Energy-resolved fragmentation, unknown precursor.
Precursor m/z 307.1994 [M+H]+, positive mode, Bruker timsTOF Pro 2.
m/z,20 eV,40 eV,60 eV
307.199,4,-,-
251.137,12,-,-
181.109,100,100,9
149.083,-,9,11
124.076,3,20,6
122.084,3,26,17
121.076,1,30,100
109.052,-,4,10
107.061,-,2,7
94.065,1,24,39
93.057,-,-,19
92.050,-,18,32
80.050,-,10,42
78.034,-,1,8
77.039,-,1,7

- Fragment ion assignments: 251.137 C9H15N8O+, 181.109 C8H13N4O+, 149.083 C7H9N4+, 94.065 C6H8N+, 93.057 C6H7N+, 92.050 C6H6N+, 80.050 C5H6N+
- Write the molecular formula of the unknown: C13H22N8O
- Tentative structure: n1nc(C2CN(Cc3nnnn3C(C)(C)C)CC2OC)c[nH]1
- Name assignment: 1-tert-butyl-5-{[(3S,4S)-3-methoxy-4-(1H-1,2,3-triazol-4-yl)pyrrolidin-1-yl]methyl}-1H-1,2,3,4-tetrazole
